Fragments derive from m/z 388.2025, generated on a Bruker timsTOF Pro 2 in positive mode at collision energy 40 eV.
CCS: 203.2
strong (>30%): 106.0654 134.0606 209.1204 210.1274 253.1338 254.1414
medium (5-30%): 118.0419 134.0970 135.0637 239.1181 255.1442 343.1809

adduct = [M+H]+
neutral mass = 387.1947
precursor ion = C24H26N3O2+
fragments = 343.1809 C23H23N2O+, 254.1414 C16H18N2O+, 253.1338 C16H17N2O+, 210.1274 C15H16N+, 209.1204 C15H15N+, 134.0970 C9H12N+, 134.0606 C8H8NO+, 106.0654 C7H8N+
neutral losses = CH3NO (formamide (or NH3 + CO)) to 343.1809
formula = C24H25N3O2
rdbe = 14
groups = amide; aniline nitrogen; benzene ring
smiles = Cc1cc(C)cc(N(Cc2ccc(C(N)=O)cc2)Cc2ccc(C(N)=O)cc2)c1
